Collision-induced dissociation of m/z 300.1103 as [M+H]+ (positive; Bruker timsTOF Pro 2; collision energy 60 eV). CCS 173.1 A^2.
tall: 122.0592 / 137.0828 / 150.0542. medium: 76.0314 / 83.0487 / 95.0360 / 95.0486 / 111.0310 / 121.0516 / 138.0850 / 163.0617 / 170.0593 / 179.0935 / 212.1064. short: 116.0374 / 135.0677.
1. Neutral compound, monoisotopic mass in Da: 299.1018
2. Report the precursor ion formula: C14H14N5O3+
3. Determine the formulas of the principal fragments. 179.0935 C8H11N4O+; 137.0828 C6H9N4+; 95.0486 C6H7O+
4. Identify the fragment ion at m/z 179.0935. C8H11N4O+
5. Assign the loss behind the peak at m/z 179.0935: C6H3NO2
6. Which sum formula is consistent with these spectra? C14H13N5O3
7. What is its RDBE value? 11
8. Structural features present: nitro, benzene ring, pyrimidine
9. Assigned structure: CCCc1cc(Oc2cccc([N+](=O)[O-])c2)n2ncnc2n1
